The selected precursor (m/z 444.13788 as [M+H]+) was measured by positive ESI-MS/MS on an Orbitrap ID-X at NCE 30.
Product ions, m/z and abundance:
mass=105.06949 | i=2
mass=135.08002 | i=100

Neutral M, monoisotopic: 443.1304. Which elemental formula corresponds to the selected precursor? C25H22N3O3S+. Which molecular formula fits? C25H21N3O3S. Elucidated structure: c12ccccc1n(C)c1nc(-c3cccs3)n(CCc3ccc(OC)cc3)c(=O)c1c2=O.
